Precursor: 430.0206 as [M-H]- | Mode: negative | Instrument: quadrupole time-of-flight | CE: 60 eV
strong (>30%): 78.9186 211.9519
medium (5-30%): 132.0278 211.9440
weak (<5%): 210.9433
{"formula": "C19H15BrFN3O3", "fragments": "211.9519 C8H4BrFN-; 78.9186 Br-", "groups": "amide, carbamate, benzene ring, indole, aryl fluoride, aryl bromide", "smiles": "O=C(NCc1cccc(N2CCOC2=O)c1)c1cc2c(F)cc(Br)cc2[nH]1"}
